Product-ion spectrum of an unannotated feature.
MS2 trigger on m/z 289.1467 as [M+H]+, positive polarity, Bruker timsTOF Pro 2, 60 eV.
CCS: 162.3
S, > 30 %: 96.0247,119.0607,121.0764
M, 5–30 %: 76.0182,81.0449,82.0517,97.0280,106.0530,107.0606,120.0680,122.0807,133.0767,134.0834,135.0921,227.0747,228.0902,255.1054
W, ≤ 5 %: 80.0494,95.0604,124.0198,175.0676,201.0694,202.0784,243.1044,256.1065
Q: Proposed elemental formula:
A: C15H17FN4O
Q: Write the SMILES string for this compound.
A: CN(CC1CCn2ccnc2C1)C(=O)c1ccc(F)cn1
